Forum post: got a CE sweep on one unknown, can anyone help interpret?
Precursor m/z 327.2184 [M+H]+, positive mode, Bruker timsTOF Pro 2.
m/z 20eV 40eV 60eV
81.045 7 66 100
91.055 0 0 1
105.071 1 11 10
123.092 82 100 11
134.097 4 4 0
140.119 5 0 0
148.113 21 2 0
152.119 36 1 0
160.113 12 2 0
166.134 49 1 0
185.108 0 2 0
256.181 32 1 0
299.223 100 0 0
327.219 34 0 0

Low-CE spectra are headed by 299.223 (C18H27N4+); high-CE spectra are headed by 81.045 (C4H5N2+).
FRAGMENTS: 299.223 C18H27N4+, 256.181 C16H22N3+, 166.134 C9H16N3+, 160.113 C11H14N+, 152.119 C8H14N3+, 148.113 C10H14N+, 123.092 C7H11N2+, 105.071 C8H9+
FORMULA: C19H26N4O
SMILES: CC(C)n1ccc(CN2CCCNC(=O)C2Cc2ccccc2)n1
NAME: 3-benzyl-4-{[1-(propan-2-yl)-1H-pyrazol-3-yl]methyl}-1,4-diazepan-2-one
